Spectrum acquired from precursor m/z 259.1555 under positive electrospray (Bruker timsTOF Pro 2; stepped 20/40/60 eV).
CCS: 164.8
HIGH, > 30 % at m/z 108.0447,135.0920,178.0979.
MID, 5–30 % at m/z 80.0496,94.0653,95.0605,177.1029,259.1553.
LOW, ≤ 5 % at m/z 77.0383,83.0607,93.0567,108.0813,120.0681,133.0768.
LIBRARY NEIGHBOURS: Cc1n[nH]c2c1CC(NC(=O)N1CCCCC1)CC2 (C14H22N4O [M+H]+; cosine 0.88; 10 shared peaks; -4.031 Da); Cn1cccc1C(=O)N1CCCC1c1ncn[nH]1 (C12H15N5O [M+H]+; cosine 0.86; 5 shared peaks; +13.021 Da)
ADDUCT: [M+H]+
CANDIDATE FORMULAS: C6H20ClFN8 (-0.5 ppm), C14H18N4O (+0.6 ppm), C9H18F4N4 (+5.7 ppm), C12H23N2O2P (-5.8 ppm); 10 CHNOPSFCl formulas within 10 ppm
FORMULA: C14H18N4O
FRAGMENTS: 178.0979 C9H12N3O+; 135.0920 C8H11N2+; 108.0447 C6H6NO+; 95.0605 C5H7N2+; 80.0496 C5H6N+
SMILES: Cn1cc(C2CCCN2C(=O)c2cccn2C)cn1
